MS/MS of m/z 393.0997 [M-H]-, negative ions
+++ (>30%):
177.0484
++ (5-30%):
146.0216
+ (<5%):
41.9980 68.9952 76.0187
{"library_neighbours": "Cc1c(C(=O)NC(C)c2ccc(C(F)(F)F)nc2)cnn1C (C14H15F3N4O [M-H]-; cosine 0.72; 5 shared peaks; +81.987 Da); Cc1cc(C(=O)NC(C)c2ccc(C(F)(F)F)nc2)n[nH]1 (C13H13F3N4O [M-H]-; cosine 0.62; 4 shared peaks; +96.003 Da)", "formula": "C18H17F3N4OS", "groups": "amide, pyridine, thiophene, pyrazole, trifluoromethyl", "smiles": "Cc1nn(CCNC(=O)c2ccc(C(F)(F)F)nc2)c(C)c1-c1ccsc1", "instrument": "Orbitrap ID-X", "collision_energy": "NCE 60"}
